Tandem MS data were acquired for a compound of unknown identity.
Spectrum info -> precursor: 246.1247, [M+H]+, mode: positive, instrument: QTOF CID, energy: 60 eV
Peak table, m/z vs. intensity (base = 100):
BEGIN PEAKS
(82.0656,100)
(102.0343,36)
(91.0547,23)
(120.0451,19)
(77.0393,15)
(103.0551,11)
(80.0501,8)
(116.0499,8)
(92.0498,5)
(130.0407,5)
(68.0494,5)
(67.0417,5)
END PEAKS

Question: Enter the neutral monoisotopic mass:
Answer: 245.1164
Question: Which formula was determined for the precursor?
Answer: C13H16N3O2+
Question: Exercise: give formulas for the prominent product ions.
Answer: 120.0451 C7H6NO+, 102.0343 C7H4N+, 91.0547 C7H7+, 82.0656 C5H8N+, 77.0393 C6H5+
Question: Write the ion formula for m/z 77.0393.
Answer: C6H5+
Question: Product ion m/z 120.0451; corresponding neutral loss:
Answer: C6H10N2O
Question: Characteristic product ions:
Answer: 77.0393 = phenyl
Question: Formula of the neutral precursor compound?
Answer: C13H15N3O2
Question: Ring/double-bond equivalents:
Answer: 8
Question: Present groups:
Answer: amide, secondary amine, nitrile, benzene ring
Question: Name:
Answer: 1-{[2-(2-cyanophenoxy)ethyl]amino}cyclopropane-1-carboxamide
Question: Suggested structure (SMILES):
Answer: N#Cc1ccccc1OCCNC1(C(N)=O)CC1
